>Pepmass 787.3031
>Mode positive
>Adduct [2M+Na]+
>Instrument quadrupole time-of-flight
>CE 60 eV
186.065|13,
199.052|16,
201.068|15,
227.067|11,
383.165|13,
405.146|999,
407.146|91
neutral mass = 382.1562
formula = C18H26N2O5S
name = N-(1-{2-[(2,2-dimethyl-2,3-dihydro-1-benzofuran-7-yl)oxy]acetyl}piperidin-4-yl)methanesulfonamide
smiles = CC1(C)Cc2cccc(OCC(=O)N3CCC(NS(C)(=O)=O)CC3)c2O1
